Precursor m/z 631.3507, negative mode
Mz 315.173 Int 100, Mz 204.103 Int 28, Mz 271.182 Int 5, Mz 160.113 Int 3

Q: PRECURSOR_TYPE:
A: [2M-H]-
Q: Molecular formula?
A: C18H24N2O3
Q: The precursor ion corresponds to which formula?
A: C36H47N4O6-
Q: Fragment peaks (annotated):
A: 315.173 C18H23N2O3-; 271.182 C17H23N2O-; 204.103 C12H14NO2-
Q: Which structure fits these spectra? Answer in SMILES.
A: CC1CC1CNC(=O)N1CCC(c2ccccc2C(=O)O)CC1
Q: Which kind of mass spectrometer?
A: Bruker timsTOF Pro 2
Q: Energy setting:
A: stepped 20/40/60 eV
Q: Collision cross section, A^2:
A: 248.6
